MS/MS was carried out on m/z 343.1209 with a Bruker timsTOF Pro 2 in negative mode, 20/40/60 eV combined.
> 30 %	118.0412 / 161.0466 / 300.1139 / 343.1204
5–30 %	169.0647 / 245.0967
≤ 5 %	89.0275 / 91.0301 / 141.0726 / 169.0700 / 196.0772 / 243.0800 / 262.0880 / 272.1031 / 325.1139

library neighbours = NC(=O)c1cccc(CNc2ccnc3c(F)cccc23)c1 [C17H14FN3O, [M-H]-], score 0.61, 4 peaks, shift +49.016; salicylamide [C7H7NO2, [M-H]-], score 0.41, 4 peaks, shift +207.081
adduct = [M-H]-
candidate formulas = C20H16N4O2 (+2.5 ppm), C12H26ClFN4S2 (+3.0 ppm), C10H22F2N6OS2 (+5.0 ppm), C12H23F2N2O5P (-9.0 ppm), C12H23ClF2N4OS (+9.5 ppm); 71 CHNOPSFCl formulas within 10 ppm
formula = C20H16N4O2
smiles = O=C(NCc1ccc(-c2ccc(O)cc2)cc1)c1ccc2nncn2c1
